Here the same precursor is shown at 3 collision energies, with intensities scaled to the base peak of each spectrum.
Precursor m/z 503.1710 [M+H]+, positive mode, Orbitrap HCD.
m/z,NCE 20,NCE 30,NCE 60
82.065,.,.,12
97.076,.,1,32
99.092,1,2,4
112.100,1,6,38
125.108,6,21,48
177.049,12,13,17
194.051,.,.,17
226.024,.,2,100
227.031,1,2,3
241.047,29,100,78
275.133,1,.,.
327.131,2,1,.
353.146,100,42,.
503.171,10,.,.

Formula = C23H30N6OS3
Class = Amino acids, peptides, and analogues
Smiles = CSc1cc(C)nc(SC)c1NC(=O)CN1CCN(CCSc2nc3ccccc3[nH]2)CC1
